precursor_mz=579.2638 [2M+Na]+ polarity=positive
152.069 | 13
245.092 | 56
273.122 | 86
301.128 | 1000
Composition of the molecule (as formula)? C13H18N4O3
Interpreted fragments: 301.128 C13H18N4NaO3+
Deduced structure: O=C(O)C1CCCN(C(=O)Cn2cc(C3CC3)nn2)C1
Instrument: Bruker timsTOF Pro 2
CE: 40 eV
Collision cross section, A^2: 225.3
